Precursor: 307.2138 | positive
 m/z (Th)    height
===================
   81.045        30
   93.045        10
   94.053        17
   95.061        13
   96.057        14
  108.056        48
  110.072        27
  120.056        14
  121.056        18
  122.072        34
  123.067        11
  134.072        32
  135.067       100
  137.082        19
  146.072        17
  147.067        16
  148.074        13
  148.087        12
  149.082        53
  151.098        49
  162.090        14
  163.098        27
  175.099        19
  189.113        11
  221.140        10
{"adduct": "[M+H]+", "formula": "C16H26N4O2", "fragments": "151.098 C7H11N4+; 149.082 C7H9N4+; 135.067 C6H7N4+; 122.072 C6H8N3+; 108.056 C5H6N3+", "smiles": "CN(CC1CCCO1)c1nccnc1N(C)CC1CCCO1", "instrument": "Bruker timsTOF Pro 2", "collision_energy": "60 eV", "ccs": "171.5"}
